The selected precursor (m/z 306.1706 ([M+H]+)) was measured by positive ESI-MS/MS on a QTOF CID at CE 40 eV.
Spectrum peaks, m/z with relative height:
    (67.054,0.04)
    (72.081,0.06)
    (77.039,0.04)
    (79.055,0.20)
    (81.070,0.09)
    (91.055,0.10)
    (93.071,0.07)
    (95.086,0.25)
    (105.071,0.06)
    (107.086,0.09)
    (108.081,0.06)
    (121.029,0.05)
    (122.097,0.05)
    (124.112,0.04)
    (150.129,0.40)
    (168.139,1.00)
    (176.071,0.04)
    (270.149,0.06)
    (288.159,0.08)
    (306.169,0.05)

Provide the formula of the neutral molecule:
C17H23NO4
Identify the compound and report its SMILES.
O(CCN1CC2CCC(O)CC2C1)c1ccccc1C(=O)O
Which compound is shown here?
rac-2-{2-[(3aR,5R,7aS)-5-hydroxy-octahydro-1H-isoindol-2-yl]ethoxy}benzoic acid
